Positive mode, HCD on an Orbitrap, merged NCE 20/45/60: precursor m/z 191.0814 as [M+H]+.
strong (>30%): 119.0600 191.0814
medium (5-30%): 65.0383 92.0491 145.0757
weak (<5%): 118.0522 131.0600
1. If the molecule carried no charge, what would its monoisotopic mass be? 190.0742
2. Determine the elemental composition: C10H10N2O2
3. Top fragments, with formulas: 145.0757 C9H9N2+; 119.0600 C7H7N2+; 118.0522 C7H6N2+
4. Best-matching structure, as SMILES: c1ccc2c(c1)ncn2C(C)C(=O)O
5. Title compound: 2-(1H-benzimidazol-1-yl)propanoic acid
